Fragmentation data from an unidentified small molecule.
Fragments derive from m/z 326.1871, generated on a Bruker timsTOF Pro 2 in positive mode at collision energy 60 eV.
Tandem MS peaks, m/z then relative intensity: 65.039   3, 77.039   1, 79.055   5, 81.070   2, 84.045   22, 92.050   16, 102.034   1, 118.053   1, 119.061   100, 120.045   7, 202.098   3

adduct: [M+H]+
neutral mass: 325.1790
formula: C19H23N3O2
rdbe: 10
groups: amide; benzene ring; pyrimidine
smiles: Cc1cc(=O)[nH]c(-c2ccc(NC(=O)CCC3CCCC3)cc2)n1
